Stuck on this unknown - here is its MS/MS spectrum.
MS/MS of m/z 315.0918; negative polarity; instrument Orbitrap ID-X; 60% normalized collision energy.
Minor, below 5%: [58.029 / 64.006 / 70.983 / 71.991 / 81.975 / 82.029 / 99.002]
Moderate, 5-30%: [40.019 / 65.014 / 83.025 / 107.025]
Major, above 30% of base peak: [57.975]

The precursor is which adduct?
[M-H]-
Proposed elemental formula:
C15H16N4O2S
Inferred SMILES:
CC(=O)Nc1nc(C(=O)Nc2ccc3c(c2)N(C)CC3)cs1
